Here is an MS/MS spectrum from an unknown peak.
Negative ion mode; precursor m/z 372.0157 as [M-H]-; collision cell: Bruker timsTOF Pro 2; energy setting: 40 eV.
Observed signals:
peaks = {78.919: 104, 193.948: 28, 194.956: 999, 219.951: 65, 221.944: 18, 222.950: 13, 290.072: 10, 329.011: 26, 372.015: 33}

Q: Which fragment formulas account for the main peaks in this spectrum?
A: 219.951 C8H3BrN3-, 194.956 C7H4BrN2-, 78.919 Br-
Q: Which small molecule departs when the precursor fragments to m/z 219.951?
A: C9H9FO
Q: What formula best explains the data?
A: C17H13BrFN3O
Q: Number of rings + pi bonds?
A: 12
Q: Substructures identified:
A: amide, benzene ring, pyridine, aryl fluoride, aryl bromide
Q: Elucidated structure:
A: C1(NC(=O)c2c[nH]c3ncc(Br)cc23)CC1c1ccc(F)cc1
Q: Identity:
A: 5-bromo-N-[(1R,2S)-2-(4-fluorophenyl)cyclopropyl]-1H-pyrrolo[2,3-b]pyridine-3-carboxamide
